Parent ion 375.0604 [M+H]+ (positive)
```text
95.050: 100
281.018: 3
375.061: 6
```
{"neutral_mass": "374.0526", "candidate_formulas": "C15H19ClN2O3S2 (+1.5 ppm), C15H13ClF6O2 (+6.1 ppm), C12H20ClF5OS2 (-8.8 ppm); 195 CHNOPSFCl formulas within 10 ppm", "formula": "C15H19ClN2O3S2", "fragments": "95.050 C6H7O+", "smiles": "Cc1ccoc1CN1CCCN(S(=O)(=O)c2ccc(Cl)s2)CC1", "instrument": "Bruker timsTOF Pro 2", "collision_energy": "stepped 20/40/60 eV", "ccs": "180.3"}
